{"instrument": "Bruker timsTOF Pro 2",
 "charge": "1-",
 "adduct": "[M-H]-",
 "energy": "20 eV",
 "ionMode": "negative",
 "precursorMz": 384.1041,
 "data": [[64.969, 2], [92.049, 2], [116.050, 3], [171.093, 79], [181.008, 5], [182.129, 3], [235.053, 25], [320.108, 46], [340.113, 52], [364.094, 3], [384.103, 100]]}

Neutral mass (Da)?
385.1108
Best-matching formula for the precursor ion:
C16H19FN3O5S-
Major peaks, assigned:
364.094 C16H18N3O5S-, 340.113 C15H19FN3O3S-, 320.108 C15H18N3O3S-
Best-fit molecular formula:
C16H20FN3O5S
Which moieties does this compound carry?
carboxylic acid, sulfonamide, urea, benzene ring, piperidine, aryl fluoride
Deduced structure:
CC(C)N1C(=O)NC2CN(S(=O)(=O)c3ccc(C(=O)O)cc3F)CCC21
